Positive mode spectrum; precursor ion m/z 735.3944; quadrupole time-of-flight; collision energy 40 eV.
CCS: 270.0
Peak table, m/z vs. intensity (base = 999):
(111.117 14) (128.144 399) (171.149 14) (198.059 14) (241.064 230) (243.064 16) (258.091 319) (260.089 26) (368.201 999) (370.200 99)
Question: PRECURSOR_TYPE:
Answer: [2M+H]+
Question: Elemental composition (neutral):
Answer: C18H29N3O3S
Question: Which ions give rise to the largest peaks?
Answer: 241.064 C10H13N2O3S+; 128.144 C8H18N+
Question: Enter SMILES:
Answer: CNS(=O)(=O)c1cccc(C(C)NC(=O)NC2CCC(C)(C)CC2)c1
